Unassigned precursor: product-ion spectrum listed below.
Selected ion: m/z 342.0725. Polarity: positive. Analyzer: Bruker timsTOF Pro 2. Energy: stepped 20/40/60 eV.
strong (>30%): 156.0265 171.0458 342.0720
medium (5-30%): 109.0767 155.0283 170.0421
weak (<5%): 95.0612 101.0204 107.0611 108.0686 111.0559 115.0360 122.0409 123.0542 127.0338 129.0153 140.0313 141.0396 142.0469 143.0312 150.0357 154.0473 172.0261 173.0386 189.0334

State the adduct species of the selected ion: [M+H]+. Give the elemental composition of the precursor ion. C14H14F2N3O3S+. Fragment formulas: 170.0421 C8H6F2NO+; 156.0265 C7H4F2NO+; 142.0469 C7H6F2N+. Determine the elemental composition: C14H13F2N3O3S. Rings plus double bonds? 9. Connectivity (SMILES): O=S(=O)(c1cnc2n1CCC2)N1CCOc2c1ccc(F)c2F.
